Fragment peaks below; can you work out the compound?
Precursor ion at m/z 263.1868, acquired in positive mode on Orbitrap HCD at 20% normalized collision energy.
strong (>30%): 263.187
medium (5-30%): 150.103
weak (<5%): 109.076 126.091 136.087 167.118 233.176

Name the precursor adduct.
[M+H]+
Top-ranked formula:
C14H22N4O
Annotated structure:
CC1CN(C2COC2)CC(C)N1c1ccc(N)nc1
